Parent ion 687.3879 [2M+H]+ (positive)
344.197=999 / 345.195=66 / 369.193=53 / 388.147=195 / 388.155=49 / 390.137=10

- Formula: C19H25N3O3
- Rings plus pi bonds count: 9
- Instrument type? Bruker timsTOF Pro 2
- Energy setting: 20 eV
- CCS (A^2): 256.0
